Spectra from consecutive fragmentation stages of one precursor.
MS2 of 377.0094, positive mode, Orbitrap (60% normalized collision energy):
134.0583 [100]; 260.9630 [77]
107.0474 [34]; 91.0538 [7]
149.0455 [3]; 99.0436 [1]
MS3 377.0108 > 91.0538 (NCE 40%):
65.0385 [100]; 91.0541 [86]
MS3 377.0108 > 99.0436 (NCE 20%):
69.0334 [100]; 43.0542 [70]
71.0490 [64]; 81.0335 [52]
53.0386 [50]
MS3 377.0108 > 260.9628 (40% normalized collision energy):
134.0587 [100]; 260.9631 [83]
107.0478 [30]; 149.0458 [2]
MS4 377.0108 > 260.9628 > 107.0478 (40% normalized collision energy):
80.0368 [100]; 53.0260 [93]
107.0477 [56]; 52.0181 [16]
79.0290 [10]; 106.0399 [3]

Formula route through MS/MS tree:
C11H14IN4O3+ -(C6H7IN4O)-> C5H7O2+
C11H14IN4O3+ -(C5H8O3)-> C6H6IN4+
1. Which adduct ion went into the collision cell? [M+H]+
2. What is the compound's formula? C11H13IN4O3
3. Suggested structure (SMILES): Nc1ncnc2c1c(I)cn2C1CC(O)C(CO)O1
